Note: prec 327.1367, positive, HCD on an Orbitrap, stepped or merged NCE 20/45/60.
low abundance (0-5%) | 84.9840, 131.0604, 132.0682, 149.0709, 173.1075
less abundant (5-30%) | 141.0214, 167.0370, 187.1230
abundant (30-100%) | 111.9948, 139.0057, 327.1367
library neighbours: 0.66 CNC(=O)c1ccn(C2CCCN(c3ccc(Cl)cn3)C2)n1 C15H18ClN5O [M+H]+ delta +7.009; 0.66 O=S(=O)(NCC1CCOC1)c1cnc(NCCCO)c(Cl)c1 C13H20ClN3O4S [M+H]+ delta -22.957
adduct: [M+H]+
formula: C18H19ClN4
fragments: 187.1230 C12H15N2+, 173.1075 C11H13N2+, 167.0370 C8H8ClN2+, 141.0214 C6H6ClN2+, 139.0057 C6H4ClN2+, 131.0604 C8H7N2+, 111.9948 C5H3ClN+
smiles: CC(C)c1nc2ccccc2n1C1CN(c2ccncc2Cl)C1
